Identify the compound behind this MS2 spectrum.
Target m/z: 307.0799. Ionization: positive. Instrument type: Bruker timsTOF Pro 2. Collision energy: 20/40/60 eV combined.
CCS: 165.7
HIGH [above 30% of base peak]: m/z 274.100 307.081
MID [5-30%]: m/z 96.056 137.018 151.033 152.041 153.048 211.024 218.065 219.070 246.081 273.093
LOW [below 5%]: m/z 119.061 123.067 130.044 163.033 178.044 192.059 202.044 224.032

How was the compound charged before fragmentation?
[M+H]+
What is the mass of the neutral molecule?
306.0721
Formula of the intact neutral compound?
C12H14N6S2
Count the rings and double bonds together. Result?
9
Best-matching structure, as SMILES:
Cc1sc2nc(SCc3ncnn3C)nc(N)c2c1C
